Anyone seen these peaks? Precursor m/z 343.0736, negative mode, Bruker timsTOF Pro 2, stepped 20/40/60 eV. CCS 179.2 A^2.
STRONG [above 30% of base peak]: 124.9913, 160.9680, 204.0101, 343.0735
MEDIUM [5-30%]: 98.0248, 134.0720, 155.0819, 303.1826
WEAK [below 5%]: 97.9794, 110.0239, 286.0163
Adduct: [M-H]-
Candidate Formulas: C17H13FN2O5 (+0.1 ppm), C14H18Cl2N4O2 (+0.6 ppm), C12H14ClFN6O3 (+2.6 ppm), C10H13ClF4N6O (+9.7 ppm); 110 CHNOPSFCl formulas within 10 ppm
Formula: C14H18Cl2N4O2
Smiles: CCN1CC(C(=O)NCCNc2ncc(Cl)cc2Cl)CC1=O
